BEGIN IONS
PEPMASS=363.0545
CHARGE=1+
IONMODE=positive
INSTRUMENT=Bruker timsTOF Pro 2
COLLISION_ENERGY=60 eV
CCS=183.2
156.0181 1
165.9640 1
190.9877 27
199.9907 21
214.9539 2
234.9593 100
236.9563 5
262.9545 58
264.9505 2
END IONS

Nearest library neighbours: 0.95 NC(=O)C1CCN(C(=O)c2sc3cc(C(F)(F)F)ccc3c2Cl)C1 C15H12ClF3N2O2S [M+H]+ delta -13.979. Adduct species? [M+H]+. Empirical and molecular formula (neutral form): C15H14ClF3N2OS. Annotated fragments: 262.9545 C10H3ClF3OS+; 234.9593 C9H3ClF3S+. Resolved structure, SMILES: NCC1CCN(C(=O)c2sc3cc(C(F)(F)F)ccc3c2Cl)C1.
